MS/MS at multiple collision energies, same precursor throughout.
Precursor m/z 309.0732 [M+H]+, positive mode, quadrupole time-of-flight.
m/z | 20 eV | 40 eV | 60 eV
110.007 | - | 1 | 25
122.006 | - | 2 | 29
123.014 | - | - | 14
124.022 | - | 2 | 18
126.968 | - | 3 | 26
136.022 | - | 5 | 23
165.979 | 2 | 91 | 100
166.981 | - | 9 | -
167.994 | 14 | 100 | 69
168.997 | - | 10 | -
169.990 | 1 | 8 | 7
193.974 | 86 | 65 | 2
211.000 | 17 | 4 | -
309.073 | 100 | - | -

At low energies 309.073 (C14H17N2O2S2+) dominates the spectrum; 165.979 (C7H4NS2+) does so at high energies.
1. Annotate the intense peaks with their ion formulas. 211.000 C8H7N2OS2+, 193.974 C8H4NOS2+, 167.994 C7H6NS2+, 165.979 C7H4NS2+
2. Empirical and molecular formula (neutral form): C14H16N2O2S2
3. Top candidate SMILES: O=C(NCCC1CCCO1)c1cnc(-c2ccsc2)s1
